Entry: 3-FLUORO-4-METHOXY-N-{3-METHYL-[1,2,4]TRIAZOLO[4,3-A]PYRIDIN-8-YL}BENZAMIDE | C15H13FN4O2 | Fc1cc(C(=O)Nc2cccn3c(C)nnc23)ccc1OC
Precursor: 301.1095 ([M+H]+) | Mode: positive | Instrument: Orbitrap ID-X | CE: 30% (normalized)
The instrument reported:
TALL (> 30 %)	153.0344 [C8H6FO2+],283.0990 [C15H12FN4O+]
MEDIUM (5–30 %)	242.0723,268.0755 [C14H9FN4O+],301.1095 [C15H14FN4O2+]
SHORT (≤ 5 %)	252.0805 [C14H9FN4+]
